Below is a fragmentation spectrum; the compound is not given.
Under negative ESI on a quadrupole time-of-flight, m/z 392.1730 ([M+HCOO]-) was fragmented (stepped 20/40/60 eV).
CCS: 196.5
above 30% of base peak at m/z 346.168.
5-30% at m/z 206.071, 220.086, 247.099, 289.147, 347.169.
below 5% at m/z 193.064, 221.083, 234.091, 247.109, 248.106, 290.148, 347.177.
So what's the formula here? C20H21N5O. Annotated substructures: amide; nitrile; benzene ring; pyridine; piperidine; imidazole. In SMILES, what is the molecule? CNC(=O)C1CCCN(c2cc(C)c(C#N)c3nc4ccccc4n23)C1.
